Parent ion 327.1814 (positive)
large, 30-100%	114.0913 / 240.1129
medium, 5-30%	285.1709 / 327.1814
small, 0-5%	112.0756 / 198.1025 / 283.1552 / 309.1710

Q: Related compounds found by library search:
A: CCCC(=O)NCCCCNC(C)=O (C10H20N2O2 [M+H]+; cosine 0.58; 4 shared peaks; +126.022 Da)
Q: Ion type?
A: [M+H]+
Q: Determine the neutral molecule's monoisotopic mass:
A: 326.1743
Q: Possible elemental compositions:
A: C18H22N4O2 (-0.5 ppm), C11H22N10S (-2.6 ppm), C13H25F3N4S (-3.3 ppm), C11H19FN10O (+4.3 ppm); 17 CHNOPSFCl formulas within 5 ppm
Q: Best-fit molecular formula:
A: C18H22N4O2
Q: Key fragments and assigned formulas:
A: 285.1709 C16H21N4O+, 283.1552 C16H19N4O+, 240.1129 C14H14N3O+, 114.0913 C6H12NO+
Q: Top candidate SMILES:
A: CC(=O)c1c(C)nn2c3ccccc3n(CCN3CCOCC3)c12
Q: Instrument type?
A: Orbitrap ID-X
Q: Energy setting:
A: NCE 30%
